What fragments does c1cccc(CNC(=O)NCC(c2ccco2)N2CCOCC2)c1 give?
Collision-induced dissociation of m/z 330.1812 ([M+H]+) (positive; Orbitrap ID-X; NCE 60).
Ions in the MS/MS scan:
short (0-5%): 55.054, 88.075, 92.049
medium (5-30%): 44.013, 65.038, 68.049, 80.049, 83.049
tall (30-100%): 67.054, 82.065, 91.054, 110.060
